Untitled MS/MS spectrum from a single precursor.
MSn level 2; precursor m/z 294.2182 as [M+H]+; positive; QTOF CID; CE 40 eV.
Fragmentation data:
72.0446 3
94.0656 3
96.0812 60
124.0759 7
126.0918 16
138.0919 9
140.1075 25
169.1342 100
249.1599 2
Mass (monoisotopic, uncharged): 293.2103
What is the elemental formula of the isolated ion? C16H28N3O2+
Identify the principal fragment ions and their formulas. 169.1342 C9H17N2O+, 140.1075 C8H14NO+, 138.0919 C8H12NO+, 126.0918 C7H12NO+, 124.0759 C7H10NO+, 96.0812 C6H10N+
Best-fit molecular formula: C16H27N3O2
Canonical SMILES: CN(C)C(=O)C1CCN(Cc2ncc(C(C)(C)C)o2)CC1
